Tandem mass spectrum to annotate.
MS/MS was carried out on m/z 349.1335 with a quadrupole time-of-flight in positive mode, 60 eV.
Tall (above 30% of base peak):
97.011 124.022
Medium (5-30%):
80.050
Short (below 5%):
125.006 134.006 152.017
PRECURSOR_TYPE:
[M+H]+
What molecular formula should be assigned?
C16H20N4O3S
What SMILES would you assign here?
CC(C)c1nnc(C2COCCN2C(=O)c2scnc2C2CC2)o1
Which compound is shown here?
4-(4-cyclopropyl-1,3-thiazole-5-carbonyl)-3-[5-(propan-2-yl)-1,3,4-oxadiazol-2-yl]morpholine
